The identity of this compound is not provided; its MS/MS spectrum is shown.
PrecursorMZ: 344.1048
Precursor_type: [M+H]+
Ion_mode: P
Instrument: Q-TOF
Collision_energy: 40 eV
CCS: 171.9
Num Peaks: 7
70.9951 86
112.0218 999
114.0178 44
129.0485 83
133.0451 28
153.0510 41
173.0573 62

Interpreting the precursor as [M+H]+ gives M = 344.1048 - 1.0073, i.e. 343.0975 Da.
Exam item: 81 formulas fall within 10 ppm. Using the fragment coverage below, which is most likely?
C10H14FN9O2S 0.0 ppm, 100%
C17H20ClF2NS +0.6 ppm, 100%
C14H15F2N3O5 -1.3 ppm, 100%
C15H16F3N3OS +2.6 ppm, 100%
C15H19F2N3S2 -3.9 ppm, 100%
Tie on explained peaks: C15H16F3N3OS vs C14H15F2N3O5. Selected C15H16F3N3OS at +2.6 ppm, RDBE 8.
Interpretation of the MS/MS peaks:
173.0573 C9H8F3+, loss of C6H9N3OS
153.0510 C9H7F2+, loss of C6H10FN3OS
129.0485 C5H9N2S+, loss of C10H8F3NO
112.0218 C5H6NS+, loss of C10H11F3N2O
Proposed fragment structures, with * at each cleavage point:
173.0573 *C(C)c1ccccc1C(F)(F)F
129.0485 *NCc1csc(C)n1
112.0218 *Cc1csc(C)n1
Result: 3-[(2-methyl-1,3-thiazol-4-yl)methyl]-1-{1-[2-(trifluoromethyl)phenyl]ethyl}urea | C15H16F3N3OS | Cc1nc(CNC(=O)NC(C)c2ccccc2C(F)(F)F)cs1
